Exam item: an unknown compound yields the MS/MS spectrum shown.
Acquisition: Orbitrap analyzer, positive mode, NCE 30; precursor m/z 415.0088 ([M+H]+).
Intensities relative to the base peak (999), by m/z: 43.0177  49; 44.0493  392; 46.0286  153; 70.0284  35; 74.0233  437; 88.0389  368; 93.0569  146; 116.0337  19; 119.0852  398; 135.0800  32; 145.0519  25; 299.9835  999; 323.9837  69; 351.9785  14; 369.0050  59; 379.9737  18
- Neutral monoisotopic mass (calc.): 414.0027
- Write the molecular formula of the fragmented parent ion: C16H14BrF2N2O4+
- Assign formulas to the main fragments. 299.9835 C12H9BrF2NO+, 88.0389 C3H6NO2+, 74.0233 C2H4NO2+, 46.0286 CH4NO+, 44.0493 C2H6N+
- Give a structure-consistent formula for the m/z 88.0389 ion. C3H6NO2+
- Precursor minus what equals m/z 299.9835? C4H5NO3
- Provide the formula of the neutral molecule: C16H13BrF2N2O4
- Unsaturation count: 10
- What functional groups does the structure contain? carboxylic acid, amide, primary amine, benzene ring, aryl fluoride, aryl bromide
- Write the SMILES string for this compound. NC(CC(=O)Nc1ccc(Oc2cc(F)c(F)cc2Br)cc1)C(=O)O
